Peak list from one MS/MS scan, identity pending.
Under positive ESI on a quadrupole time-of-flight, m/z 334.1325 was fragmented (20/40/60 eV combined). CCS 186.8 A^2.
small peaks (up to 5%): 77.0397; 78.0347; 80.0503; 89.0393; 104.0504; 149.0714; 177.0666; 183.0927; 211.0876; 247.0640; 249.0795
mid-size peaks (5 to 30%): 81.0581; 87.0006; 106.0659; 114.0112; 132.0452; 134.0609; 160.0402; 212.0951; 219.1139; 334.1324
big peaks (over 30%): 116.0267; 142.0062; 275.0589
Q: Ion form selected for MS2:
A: [M+H]+
Q: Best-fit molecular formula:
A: C17H20ClN3O2
Q: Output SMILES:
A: c1cc(NC(=O)c2cc(Cl)cn2C)cc(C(=O)NC(C)C)c1C
Q: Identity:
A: 4-chloro-1-methyl-N-{4-methyl-3-[(propan-2-yl)carbamoyl]phenyl}-1H-pyrrole-2-carboxamide
